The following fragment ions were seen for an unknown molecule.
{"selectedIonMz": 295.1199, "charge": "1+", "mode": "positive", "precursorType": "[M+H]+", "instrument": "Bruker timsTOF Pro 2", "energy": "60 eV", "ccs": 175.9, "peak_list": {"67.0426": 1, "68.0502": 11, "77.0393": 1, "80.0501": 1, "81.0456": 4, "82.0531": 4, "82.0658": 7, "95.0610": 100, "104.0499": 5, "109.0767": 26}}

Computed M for [M+H]+: 295.1199 - 1.0073 = 294.1126
33 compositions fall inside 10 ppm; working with C16H14N4O2 (+3.2 ppm; RDBE 12).
With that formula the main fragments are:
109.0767 C6H9N2+, loss of C10H6N2O2
95.0610 C5H7N2+, loss of C11H8N2O2
82.0531 C4H6N2+, loss of C12H9N2O2
81.0456 C4H5N2+, loss of C12H10N2O2
Which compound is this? 3-(1-benzofuran-2-yl)-5-[2-(1-methyl-1H-pyrazol-4-yl)ethyl]-1,2,4-oxadiazole, C16H14N4O2, SMILES Cn1cc(CCc2nc(-c3cc4ccccc4o3)no2)cn1.
